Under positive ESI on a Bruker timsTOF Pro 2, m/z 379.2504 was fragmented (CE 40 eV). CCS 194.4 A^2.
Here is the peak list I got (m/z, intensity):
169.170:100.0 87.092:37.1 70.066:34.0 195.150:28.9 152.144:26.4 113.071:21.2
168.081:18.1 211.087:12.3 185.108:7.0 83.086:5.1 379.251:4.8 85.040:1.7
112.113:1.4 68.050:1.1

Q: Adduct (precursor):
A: [M+H]+
Q: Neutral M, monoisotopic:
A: 378.2420
Q: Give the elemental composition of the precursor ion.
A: C23H31N4O+
Q: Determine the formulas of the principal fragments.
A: 211.087 C13H11N2O+; 195.150 C11H19N2O+; 169.170 C10H21N2+; 168.081 C12H10N+; 152.144 C10H18N+; 113.071 C5H9N2O+; 87.092 C4H11N2+; 70.066 C4H8N+
Q: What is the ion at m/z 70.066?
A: C4H8N+
Q: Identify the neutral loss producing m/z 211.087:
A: C10H20N2
Q: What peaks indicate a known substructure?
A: 70.066 = pyrrolinium (proline/pyrrolidine immonium)
Q: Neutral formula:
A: C23H30N4O
Q: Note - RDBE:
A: 11
Q: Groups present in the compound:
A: tertiary amine; urea; benzene ring; pyridine; pyrrolidine
Q: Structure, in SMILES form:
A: O=C(NCc1cccc(-c2cccnc2)c1)NC1CCN(C2CCCCC2)C1
